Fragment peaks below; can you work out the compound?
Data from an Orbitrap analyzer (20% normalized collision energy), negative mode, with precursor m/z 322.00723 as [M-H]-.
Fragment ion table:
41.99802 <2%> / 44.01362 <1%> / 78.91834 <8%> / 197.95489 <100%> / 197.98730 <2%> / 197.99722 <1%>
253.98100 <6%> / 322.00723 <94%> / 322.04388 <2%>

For [M-H]- the neutral molecule weighs 322.00723 + 1.0073 = 323.0145.
The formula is C14H14BrNO3 (-3.7 ppm, RDBE 8).
Main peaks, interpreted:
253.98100 C10H9BrNO2-, loss of C4H4O
197.95489 C7H5BrNO-, loss of C7H8O2
78.91834 Br-, loss of C14H13NO3; bromide
Assign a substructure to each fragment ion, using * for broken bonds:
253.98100 *C(O)CCNC(=O)c1cccc(Br)c1
197.95489 *NC(=O)c1cccc(Br)c1
Conclusion: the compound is O=C(NCCC(O)c1ccoc1)c1cccc(Br)c1, formula C14H14BrNO3.
